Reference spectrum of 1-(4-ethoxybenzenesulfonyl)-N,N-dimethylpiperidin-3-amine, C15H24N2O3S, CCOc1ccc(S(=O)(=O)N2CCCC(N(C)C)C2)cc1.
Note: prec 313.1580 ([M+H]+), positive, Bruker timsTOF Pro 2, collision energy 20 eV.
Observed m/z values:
185.0273:26 "C8H9O3S+", 214.0541:8 "C9H12NO3S+", 268.1011:100 "C13H18NO3S+", 313.1588:93 "C15H25N2O3S+"
